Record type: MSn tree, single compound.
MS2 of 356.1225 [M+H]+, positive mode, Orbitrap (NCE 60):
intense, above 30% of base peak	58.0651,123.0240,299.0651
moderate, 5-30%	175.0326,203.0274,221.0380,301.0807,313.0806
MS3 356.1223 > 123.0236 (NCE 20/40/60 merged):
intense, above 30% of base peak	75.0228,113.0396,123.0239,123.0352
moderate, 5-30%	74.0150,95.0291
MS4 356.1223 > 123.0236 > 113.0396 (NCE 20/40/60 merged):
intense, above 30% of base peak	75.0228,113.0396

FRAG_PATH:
C19H19FN3OS+ -(C12H15N3S)-> C7H4FO+
1. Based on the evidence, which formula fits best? C19H18FN3OS
2. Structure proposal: CCN1CCc2nc3sc(C(=O)c4ccc(F)cc4)c(N)c3cc2C1
